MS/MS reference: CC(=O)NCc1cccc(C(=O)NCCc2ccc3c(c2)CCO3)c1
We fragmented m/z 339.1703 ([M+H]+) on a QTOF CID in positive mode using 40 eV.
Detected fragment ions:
77.0392:3 C6H5+
79.0549:3 C6H7+
91.0548:9 C7H7+
106.0659:44 C7H8N+
107.0499:7 C7H7O+
117.0709:3 C9H9+
119.0497:5 C8H7O+
119.0860:10 C9H11+
128.0626:3 C10H8+
129.0707:2 C10H9+
132.0580:3 C9H8O+
134.0607:23 C8H8NO+
146.0732:4 C10H10O+
147.0811:78 C10H11O+
176.0713:100 C10H10NO2+
Collision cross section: 180.9
